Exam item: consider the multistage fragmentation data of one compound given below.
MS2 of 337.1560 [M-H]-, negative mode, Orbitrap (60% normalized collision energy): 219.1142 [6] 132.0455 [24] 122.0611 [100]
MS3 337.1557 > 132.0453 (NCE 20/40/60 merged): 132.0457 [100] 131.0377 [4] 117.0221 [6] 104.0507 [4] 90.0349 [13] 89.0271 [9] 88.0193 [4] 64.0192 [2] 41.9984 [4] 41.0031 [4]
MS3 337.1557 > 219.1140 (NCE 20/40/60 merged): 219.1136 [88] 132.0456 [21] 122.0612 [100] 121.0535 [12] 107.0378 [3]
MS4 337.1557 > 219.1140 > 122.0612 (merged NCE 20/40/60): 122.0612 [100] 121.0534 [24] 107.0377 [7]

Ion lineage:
C20H21N2O3- -(C12H15NO2)-> C8H6NO-
C20H21N2O3- -(C8H6O)-> C12H15N2O2- -(C5H7NO)-> C7H8NO-
Q: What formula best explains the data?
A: C20H22N2O3
Q: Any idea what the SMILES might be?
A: Cc1ccc(NC(=O)C2CCCN2C(=O)Cc2ccccc2)c(O)c1
